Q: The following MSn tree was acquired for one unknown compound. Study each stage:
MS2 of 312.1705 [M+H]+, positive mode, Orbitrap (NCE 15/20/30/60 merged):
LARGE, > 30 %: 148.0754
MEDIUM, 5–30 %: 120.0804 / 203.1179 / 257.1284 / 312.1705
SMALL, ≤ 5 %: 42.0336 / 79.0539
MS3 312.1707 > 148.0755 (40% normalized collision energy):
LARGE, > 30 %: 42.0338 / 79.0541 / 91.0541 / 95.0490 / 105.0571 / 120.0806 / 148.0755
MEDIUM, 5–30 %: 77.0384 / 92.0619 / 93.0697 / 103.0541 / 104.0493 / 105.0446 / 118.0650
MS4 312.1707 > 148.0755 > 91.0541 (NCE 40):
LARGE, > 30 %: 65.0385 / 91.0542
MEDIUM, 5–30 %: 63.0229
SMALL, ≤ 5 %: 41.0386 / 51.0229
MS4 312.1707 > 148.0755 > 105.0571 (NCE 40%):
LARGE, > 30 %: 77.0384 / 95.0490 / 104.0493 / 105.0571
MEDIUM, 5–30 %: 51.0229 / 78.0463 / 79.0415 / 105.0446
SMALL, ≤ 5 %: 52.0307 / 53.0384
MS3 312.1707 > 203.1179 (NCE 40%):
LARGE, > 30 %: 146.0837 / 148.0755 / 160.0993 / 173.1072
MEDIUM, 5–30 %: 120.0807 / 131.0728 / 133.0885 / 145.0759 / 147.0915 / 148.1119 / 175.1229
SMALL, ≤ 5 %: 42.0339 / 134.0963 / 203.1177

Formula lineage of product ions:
C18H22N3O2+ -(C9H12N2O)-> C9H10NO+ -(C2H3NO)-> C7H7+
C18H22N3O2+ -(C9H12N2O)-> C9H10NO+ -(C2H3O)-> C7H7N+
C18H22N3O2+ -(C6H7NO)-> C12H15N2O+
Question: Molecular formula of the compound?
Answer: C18H21N3O2
Question: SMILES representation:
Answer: Cc1cc(OC2CN(C(=O)c3cccc(N(C)C)c3)C2)ccn1
